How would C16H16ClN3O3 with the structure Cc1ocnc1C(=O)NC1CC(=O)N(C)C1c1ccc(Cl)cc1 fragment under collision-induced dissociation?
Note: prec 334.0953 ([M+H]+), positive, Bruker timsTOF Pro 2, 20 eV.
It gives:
strong (>30%): 208.054 [C11H11ClNO+] 303.054 [C15H12ClN2O3+]
medium (5-30%): 110.024 [C5H4NO2+] 275.059 [C14H12ClN2O2+] 334.096 [C16H17ClN3O3+]
weak (<5%): 127.051 [C5H7N2O2+] 277.075 [C14H14ClN2O2+]
Collision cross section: 180.9
